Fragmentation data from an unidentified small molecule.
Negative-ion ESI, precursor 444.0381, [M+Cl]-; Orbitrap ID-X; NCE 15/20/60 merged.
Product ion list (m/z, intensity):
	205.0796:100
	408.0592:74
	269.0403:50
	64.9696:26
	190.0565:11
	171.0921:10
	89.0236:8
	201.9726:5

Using [M+Cl]-, the arithmetic 444.0381 - 34.9694 gives 409.0687 Da for M.
Elemental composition C18H20ClN3O2S2 (+0.4 ppm, RDBE 10), picked from 112 formulas within 5 ppm.
MS2 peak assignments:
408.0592 C18H19ClN3O2S2-, loss of hydrogen chloride (ClH)
201.9726 C7H5ClNO2S-, loss of C11H15ClN2S
190.0565 C10H10N2S-, loss of C8H10Cl2NO2S
64.9696 HO2S-, loss of C18H19Cl2N3S
Portions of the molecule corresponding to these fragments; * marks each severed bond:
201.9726 *S(=O)(=O)NCc1ccc(Cl)cc1
Verdict: N-[(4-CHLOROPHENYL)METHYL]-4-(3,4-DIMETHYL-1H-PYRAZOL-5-YL)-2,5-DIMETHYLTHIOPHENE-3-SULFONAMIDE, formula C18H20ClN3O2S2, SMILES s1c(C)c(-c2n[nH]c(C)c2C)c(S(=O)(=O)NCc2ccc(Cl)cc2)c1C.
